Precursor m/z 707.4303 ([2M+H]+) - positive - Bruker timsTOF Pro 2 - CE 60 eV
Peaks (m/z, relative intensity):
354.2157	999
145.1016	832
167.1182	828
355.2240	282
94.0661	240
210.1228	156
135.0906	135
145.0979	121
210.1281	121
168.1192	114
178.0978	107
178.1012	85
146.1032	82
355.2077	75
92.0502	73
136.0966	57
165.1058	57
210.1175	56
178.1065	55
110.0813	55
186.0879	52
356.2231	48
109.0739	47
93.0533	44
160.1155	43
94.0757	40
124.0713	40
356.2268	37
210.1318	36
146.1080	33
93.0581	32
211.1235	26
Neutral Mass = 353.2103
Precursor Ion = C42H55N6O4+
Fragments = 354.2157 C21H28N3O2+; 210.1228 C10H16N3O2+; 178.0978 C9H12N3O+; 167.1182 C9H15N2O+; 145.1016 C11H13+; 145.0979 C6H13N2O2+; 135.0906 C8H11N2+; 94.0661 C6H8N+
Formula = C21H27N3O2
Rdbe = 10
Groups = methoxy, urea, benzene ring, pyridine
Smiles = c1cc(C)cc2c1CCCC2NC(=O)N(CCOC)Cc1cccnc1
Name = 3-(2-methoxyethyl)-1-(7-methyl-1,2,3,4-tetrahydronaphthalen-1-yl)-3-[(pyridin-3-yl)methyl]urea
